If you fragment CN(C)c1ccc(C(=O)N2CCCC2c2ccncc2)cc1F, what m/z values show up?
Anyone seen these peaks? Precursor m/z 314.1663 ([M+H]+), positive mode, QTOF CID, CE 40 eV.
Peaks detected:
major (> 30 %): 166.067 [C9H9FNO+] | moderate (5–30 %): 138.072 [C8H9FN+] | minor (≤ 5 %): 147.092 [C9H11N2+],123.048 [C7H6FN+]
Ion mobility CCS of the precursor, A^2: 182.7
